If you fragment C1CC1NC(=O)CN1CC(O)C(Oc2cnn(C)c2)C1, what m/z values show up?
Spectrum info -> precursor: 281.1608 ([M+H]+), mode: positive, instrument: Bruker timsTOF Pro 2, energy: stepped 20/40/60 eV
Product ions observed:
ABUNDANT, > 30 % at m/z 196.1089 [C9H14N3O2+].
LESS ABUNDANT, 5–30 % at m/z 82.0661 [C5H8N+] 98.0610 [C5H8NO+] 281.1613 [C13H21N4O3+].
LOW ABUNDANCE, ≤ 5 % at m/z 99.0677.
